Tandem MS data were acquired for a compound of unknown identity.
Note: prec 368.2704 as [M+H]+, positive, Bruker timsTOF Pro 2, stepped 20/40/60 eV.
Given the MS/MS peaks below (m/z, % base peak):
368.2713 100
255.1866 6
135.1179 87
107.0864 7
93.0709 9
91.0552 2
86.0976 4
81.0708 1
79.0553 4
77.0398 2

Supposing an [M+H]+ ion, M works out to 368.2704 - 1.0073 = 367.2631 Da.
Taking C23H33N3O from the 18 candidates at 10 ppm (+2.1 ppm error, RDBE 9).
Major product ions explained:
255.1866 C17H23N2+, loss of C6H11NO
135.1179 C10H15+, loss of C13H19N3O
107.0864 C8H11+, loss of C15H23N3O
93.0709 C7H9+, loss of C16H25N3O
86.0976 C5H12N+, loss of C18H22N2O
79.0553 C6H7+, loss of C17H27N3O
Correct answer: O=C(CNc1ccccc1NC12CC3CC(CC(C3)C1)C2)N1CCCCC1 with formula C23H33N3O
The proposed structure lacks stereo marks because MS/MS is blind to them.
